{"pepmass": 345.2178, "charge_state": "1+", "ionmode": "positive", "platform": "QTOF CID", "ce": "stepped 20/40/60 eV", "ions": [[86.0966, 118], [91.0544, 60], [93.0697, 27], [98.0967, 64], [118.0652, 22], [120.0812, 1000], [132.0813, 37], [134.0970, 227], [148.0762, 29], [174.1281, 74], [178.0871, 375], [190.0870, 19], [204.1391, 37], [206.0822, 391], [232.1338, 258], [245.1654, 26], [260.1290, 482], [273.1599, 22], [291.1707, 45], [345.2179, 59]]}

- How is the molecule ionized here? [M+H]+
- Formula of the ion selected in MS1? C20H29N2O3+
- Identify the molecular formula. C20H28N2O3
- RDBE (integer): 8
- Functional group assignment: amide, benzene ring, piperidine
- Annotation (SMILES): Cc1ccc(N(CC(=O)N2CCCCC2)C(=O)COCC2CC2)cc1
